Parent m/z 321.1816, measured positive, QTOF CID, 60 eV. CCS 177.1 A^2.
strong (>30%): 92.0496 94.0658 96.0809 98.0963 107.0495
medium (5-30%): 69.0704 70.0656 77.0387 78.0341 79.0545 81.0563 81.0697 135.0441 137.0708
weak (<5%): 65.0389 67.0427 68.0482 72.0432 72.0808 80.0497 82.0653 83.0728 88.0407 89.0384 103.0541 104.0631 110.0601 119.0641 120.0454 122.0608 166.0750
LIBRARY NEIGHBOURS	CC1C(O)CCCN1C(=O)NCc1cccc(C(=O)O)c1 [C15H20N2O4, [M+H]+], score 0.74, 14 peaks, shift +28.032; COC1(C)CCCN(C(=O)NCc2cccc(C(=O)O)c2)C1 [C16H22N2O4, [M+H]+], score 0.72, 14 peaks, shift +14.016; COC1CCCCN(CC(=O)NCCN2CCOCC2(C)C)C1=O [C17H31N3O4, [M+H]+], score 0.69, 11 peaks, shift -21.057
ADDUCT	[M+H]+
CANDIDATE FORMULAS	C17H24N2O4 (+2.2 ppm), C15H29FN2S2 (-4.0 ppm), C17H25ClN4 (-7.7 ppm); 27 CHNOPSFCl formulas within 10 ppm
FORMULA	C17H24N2O4
FRAGMENTS	137.0708 C7H9N2O+; 135.0441 C8H7O2+; 107.0495 C7H7O+; 98.0963 C6H12N+; 96.0809 C6H10N+; 94.0658 C6H8N+; 92.0496 C6H6N+; 77.0387 C6H5+
GROUPS	carboxylic acid, urea, benzene ring, piperidine
SMILES	CCOCC1CCCN(C(=O)NCc2ccc(C(=O)O)cc2)C1
